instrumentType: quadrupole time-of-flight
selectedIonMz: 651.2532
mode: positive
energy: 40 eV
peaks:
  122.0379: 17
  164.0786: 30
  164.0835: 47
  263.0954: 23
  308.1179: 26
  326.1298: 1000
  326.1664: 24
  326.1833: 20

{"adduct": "[2M+H]+", "neutral_mass": "325.1227", "formula": "C18H16FN3O2", "fragments": "326.1298 C18H17FN3O2+", "smiles": "O=C(Nc1cc2n(n1)CCCC2)c1occc1-c1ccc(F)cc1"}
